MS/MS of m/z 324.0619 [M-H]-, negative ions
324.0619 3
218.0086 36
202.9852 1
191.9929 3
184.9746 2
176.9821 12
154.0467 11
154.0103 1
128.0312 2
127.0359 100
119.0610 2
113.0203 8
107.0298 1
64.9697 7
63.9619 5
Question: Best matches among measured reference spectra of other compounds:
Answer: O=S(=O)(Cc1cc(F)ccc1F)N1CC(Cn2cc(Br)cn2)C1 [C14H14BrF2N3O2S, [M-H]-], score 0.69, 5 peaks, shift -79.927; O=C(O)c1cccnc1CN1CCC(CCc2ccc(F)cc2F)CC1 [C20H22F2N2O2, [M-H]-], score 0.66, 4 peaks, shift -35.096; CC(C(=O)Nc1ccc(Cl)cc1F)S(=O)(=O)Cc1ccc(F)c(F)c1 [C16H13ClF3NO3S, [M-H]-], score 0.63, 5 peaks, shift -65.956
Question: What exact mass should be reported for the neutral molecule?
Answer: 325.0697
Question: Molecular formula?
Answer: C14H13F2N3O2S
Question: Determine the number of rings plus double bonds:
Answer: 9
Question: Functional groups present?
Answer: sulfonamide; benzene ring; pyridine; aryl fluoride
Question: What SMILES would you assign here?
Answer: c1c(F)cc(F)cc1S(=O)(=O)NC1CN(c2ccccn2)C1
Question: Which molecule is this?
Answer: 3,5-difluoro-N-[1-(pyridin-2-yl)azetidin-3-yl]benzene-1-sulfonamide
Question: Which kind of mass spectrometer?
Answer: Orbitrap ID-X
Question: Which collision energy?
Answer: NCE 45%
